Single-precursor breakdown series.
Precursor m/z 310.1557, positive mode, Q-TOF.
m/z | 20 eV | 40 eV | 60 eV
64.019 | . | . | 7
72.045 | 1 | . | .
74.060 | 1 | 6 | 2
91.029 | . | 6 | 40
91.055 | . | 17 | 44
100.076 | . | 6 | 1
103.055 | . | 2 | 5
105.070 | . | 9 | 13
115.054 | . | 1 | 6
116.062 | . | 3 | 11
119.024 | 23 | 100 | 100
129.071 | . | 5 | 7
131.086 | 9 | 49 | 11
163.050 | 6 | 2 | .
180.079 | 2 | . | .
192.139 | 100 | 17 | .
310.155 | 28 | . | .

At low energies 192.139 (C12H18NO+) dominates the spectrum; 119.024 (C6H3N2O+) does so at high energies.
1. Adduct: [M+H]+
2. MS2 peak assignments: 192.139 C12H18NO+, 131.086 C10H11+, 119.024 C6H3N2O+, 116.062 C9H8+, 105.070 C8H9+, 91.055 C7H7+, 91.029 C5H3N2+
3. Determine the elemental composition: C18H19N3O2
4. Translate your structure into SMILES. N#Cc1cc(C(=O)N2CCOC(CCc3ccccc3)C2)c[nH]1
